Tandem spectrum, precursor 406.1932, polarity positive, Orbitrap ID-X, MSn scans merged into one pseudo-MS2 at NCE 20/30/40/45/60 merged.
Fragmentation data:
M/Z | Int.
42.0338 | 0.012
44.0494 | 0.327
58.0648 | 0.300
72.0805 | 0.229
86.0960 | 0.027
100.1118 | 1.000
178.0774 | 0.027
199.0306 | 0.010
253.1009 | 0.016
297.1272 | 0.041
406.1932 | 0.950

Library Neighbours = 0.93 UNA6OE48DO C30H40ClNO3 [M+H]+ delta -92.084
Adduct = [M+H]+
Formula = C26H28ClNO
Class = Phenylpropanoids and polyketides > Stilbenes
Smiles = CCN(CC)CCOc1ccc(C(=C(Cl)c2ccccc2)c2ccccc2)cc1
Name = Enclomiphene
